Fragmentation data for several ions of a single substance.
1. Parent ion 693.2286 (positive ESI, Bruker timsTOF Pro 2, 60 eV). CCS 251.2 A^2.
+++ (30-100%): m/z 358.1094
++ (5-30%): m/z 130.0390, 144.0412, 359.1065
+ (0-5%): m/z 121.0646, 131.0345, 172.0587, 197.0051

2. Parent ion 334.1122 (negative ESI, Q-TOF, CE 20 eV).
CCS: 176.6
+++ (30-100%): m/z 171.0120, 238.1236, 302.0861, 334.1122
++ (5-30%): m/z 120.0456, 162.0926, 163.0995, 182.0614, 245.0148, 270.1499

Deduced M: 335.1197 from 693.2286 as [2M+Na]+; 335.1195 from 334.1122 as [M-H]-.
What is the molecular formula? C17H21NO4S
Identify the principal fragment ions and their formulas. from the [M-H]- precursor, 302.0861 C16H16NO3S-, 245.0148 C12H7NO3S-, 171.0120 C7H7O3S-, 162.0926 C10H12NO-, 120.0456 C7H6NO-
Please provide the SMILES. COc1ccccc1S(=O)(=O)N(CC(C)C)c1cccc(O)c1
